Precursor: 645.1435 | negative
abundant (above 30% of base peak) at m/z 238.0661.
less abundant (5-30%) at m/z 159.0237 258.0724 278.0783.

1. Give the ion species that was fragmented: [2M-H]-
2. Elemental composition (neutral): C11H15F2N3O4S
3. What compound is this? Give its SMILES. CCn1cc(S(=O)(=O)N2CCC(F)(F)C(C(=O)O)C2)cn1
4. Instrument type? Bruker timsTOF Pro 2
5. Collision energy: 60 eV
6. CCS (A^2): 223.2
